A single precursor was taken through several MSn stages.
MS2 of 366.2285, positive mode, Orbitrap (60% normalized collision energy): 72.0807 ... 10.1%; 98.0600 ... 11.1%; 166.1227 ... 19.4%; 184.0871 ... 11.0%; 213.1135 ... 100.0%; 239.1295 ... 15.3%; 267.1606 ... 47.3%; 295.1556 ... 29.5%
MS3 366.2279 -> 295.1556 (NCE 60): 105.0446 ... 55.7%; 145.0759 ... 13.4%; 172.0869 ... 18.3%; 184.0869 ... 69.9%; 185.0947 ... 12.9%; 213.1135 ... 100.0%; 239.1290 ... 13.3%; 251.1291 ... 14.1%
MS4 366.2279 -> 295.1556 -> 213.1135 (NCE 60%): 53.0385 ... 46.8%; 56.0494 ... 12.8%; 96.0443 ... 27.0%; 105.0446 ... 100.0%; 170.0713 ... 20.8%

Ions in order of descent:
C21H28N5O+ -(C4H9N)-> C17H19N4O+ -(C5H6O)-> C12H13N4+
State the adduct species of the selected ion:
[M+H]+
Formula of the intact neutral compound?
C21H27N5O
SMILES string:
n1ccccc1-c1nc(CC)cc(N2CCC(C(=O)N3CCCC3)CC2)n1
